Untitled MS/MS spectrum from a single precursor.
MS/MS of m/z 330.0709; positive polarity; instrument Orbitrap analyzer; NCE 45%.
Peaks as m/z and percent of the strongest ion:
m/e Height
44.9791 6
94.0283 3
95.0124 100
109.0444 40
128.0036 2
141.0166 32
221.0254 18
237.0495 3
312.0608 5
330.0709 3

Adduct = [M+H]+
Formula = C16H12FN3O2S
Groups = amide, thioether, benzene ring, furan, aryl fluoride
Smiles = O=C(Nc1ccc(SCc2ccccc2F)nn1)c1ccco1
